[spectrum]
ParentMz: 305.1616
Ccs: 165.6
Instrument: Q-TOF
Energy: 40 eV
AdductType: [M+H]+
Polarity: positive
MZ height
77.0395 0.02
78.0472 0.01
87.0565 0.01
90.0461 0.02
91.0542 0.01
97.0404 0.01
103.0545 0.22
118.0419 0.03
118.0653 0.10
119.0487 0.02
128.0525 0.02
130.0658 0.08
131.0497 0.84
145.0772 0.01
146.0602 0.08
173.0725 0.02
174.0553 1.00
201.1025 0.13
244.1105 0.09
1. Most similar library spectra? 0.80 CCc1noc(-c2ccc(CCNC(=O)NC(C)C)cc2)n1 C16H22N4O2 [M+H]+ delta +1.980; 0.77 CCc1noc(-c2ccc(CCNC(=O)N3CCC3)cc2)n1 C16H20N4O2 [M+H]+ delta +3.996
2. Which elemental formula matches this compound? C15H20N4O3
3. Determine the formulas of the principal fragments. 201.1025 C12H13N2O+; 131.0497 C9H7O+; 103.0545 C8H7+
4. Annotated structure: CCc1noc(-c2ccc(CCNC(=O)NCCO)cc2)n1
